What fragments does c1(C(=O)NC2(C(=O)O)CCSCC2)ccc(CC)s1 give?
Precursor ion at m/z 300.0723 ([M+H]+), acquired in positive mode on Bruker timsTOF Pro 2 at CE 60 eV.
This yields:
tall (> 30 %): 96.0036 [C5H4S+]	123.9983 [C6H4OS+]	139.0217 [C7H7OS+]
medium (5–30 %): 77.0397	78.0471	94.9959 [C5H3S+]	111.0270 [C6H7S+]
short (≤ 5 %): 69.9883 [C3H2S+]
Collision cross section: 166.0
